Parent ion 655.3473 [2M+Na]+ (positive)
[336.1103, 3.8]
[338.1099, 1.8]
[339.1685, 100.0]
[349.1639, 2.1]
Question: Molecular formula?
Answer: C18H24N2O3
Question: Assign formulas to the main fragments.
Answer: 339.1685 C18H24N2NaO3+
Question: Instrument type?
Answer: Bruker timsTOF Pro 2
Question: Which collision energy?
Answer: 20 eV
Question: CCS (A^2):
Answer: 262.7
